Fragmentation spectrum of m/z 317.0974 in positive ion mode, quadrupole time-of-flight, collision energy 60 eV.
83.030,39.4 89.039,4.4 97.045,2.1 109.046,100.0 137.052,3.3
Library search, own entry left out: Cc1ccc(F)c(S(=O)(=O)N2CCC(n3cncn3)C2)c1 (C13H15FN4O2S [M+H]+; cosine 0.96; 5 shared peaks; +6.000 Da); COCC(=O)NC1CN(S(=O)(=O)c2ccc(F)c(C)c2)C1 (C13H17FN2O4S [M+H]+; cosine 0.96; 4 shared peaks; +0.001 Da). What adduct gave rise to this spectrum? [M+H]+. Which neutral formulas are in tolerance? C16H16F4S (-2.4 ppm), C13H17FN2O4S (+2.6 ppm), C9H17FN2O9 (-5.3 ppm); 64 CHNOPSFCl formulas within 10 ppm. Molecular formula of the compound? C13H17FN2O4S. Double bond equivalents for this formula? 6. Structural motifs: amide; methoxy; sulfonamide; benzene ring; pyrrolidine; aryl fluoride. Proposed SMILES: c1(C)ccc(F)c(S(=O)(=O)N2CC(OC)CC2C(N)=O)c1.
